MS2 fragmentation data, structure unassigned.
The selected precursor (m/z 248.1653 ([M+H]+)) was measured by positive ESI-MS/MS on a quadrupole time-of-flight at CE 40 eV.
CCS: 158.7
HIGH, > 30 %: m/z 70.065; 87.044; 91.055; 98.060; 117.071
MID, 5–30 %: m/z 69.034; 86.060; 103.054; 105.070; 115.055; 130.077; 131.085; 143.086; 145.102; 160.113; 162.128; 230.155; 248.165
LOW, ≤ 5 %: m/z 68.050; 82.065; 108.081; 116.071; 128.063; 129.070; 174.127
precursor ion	C15H22NO2+
diagnostic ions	91.055 = benzyl/tropylium; 70.065 = pyrrolinium (proline/pyrrolidine immonium)
formula	C15H21NO2
groups	carboxylic acid, tertiary amine, benzene ring, pyrrolidine
smiles	O=C(O)CCCN1CCC(Cc2ccccc2)C1
